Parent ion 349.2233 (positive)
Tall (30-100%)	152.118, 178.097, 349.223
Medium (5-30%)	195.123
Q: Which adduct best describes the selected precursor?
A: [M+H]+
Q: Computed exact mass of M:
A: 348.2161
Q: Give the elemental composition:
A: C18H28N4O3
Q: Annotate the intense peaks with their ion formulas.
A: 195.123 C9H15N4O+; 178.097 C9H12N3O+; 152.118 C8H14N3+
Q: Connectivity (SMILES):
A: CCOC(=O)C1CCC(NC(=O)N2CCC(c3cnn(C)c3)C2)CC1
Q: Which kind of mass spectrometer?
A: Orbitrap ID-X
Q: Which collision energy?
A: NCE 20
